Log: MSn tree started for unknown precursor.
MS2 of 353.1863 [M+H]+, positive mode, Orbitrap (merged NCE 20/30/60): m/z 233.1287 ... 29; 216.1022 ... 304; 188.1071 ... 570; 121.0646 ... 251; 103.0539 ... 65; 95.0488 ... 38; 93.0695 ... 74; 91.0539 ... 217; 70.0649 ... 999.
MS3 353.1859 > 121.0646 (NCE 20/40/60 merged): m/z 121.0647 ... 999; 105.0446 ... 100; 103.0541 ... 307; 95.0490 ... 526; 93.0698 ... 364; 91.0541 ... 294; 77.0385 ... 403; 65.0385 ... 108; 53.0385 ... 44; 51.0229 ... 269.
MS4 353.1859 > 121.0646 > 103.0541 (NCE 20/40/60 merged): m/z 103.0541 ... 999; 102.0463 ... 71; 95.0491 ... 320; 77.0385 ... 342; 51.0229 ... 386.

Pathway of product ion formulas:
C21H25N2O3+ -(C13H16N2O2)-> C8H9O+ -(H2O)-> C8H7+
Formula: C21H24N2O3
Smiles: c1(C(C)NC(=O)C2CCCN2C(=O)Cc2ccccc2)cccc(O)c1
